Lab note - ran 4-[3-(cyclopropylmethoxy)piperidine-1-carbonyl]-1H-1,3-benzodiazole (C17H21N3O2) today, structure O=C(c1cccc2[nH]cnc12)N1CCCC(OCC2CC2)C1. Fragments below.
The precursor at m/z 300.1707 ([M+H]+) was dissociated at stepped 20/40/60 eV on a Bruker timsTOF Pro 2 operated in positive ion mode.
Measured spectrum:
#Ion m/z | INTENSITY
84.081 | 10
90.034 | 12
117.045 | 49
145.040 | 100
163.051 | 2
228.113 | 3
246.124 | 28
300.171 | 35
CCS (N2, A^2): 168.9
